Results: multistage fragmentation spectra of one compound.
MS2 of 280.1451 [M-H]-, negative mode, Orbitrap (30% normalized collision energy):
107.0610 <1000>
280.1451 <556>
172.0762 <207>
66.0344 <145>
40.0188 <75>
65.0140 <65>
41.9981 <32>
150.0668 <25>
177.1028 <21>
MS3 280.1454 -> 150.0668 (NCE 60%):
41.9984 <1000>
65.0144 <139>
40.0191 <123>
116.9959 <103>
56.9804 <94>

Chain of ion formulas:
C17H18N3O- -(C10H10)-> C7H8N3O-
formula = C17H19N3O
smiles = O=C(NC(c1ccccc1)C1CC1)c1cc(C2CC2)[nH]n1
